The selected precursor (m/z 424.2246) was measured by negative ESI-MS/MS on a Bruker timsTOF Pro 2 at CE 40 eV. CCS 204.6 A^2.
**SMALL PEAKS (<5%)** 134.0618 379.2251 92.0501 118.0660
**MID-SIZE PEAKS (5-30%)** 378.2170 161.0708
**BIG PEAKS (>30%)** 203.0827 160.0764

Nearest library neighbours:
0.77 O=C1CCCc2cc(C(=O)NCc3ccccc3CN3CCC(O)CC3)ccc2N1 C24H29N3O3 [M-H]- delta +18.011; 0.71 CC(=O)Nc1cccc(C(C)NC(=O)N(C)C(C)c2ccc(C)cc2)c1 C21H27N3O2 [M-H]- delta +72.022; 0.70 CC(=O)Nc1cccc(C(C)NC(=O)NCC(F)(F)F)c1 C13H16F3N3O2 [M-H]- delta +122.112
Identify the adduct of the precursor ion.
[M+HCOO]-
Candidate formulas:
C23H29N3O2 (+1.1 ppm), C17H34ClN3O4 (+6.9 ppm), C20H33N3O2S (-7.8 ppm), C28H29N (-9.5 ppm); 35 CHNOPSFCl formulas within 10 ppm
Predicted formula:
C23H29N3O2
Elucidated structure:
CC(=O)Nc1cccc(C(C)NC(=O)N2CCC(Cc3ccccc3)CC2)c1
